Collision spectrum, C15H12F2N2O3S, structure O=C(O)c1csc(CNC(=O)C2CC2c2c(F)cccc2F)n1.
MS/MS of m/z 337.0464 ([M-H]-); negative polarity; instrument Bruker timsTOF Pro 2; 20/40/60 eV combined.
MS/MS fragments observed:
Mass | rel_int
:--- | :---
293.056 | 100
113.017 | 66
112.010 | 6
133.046 | 4
232.023 | 4
184.022 | 2
337.050 | 2
Collision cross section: 186.0
